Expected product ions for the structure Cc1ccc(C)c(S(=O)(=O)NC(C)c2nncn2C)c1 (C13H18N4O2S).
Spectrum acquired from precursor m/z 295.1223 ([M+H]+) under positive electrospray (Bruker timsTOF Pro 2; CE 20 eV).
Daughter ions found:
84.0560	774	C3H6N3+
105.0708	193	C8H9+
110.0721	996	C5H8N3+
169.0325	265	C8H9O2S+
212.0748	207	C10H14NO2S+
252.0805	349
254.0774	24
295.1227	999	C13H19N4O2S+
